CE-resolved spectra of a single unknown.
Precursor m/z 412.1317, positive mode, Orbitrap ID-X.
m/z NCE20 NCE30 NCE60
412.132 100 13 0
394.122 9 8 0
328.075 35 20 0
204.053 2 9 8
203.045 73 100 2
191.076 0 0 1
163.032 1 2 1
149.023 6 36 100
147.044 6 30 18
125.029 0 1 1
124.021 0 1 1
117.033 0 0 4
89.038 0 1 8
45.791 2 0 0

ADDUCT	[M+H]+
FRAGMENTS	328.075 C16H14N3O3S+, 203.045 C10H7N2O3+
FORMULA	C21H21N3O4S
SMILES	CCCCC(=O)Nc1ccc(SCc2nnc(-c3ccc4c(c3)OCO4)o2)cc1
NAME	N-[4-({[5-(2H-1,3-BENZODIOXOL-5-YL)-1,3,4-OXADIAZOL-2-YL]METHYL}SULFANYL)PHENYL]PENTANAMIDE
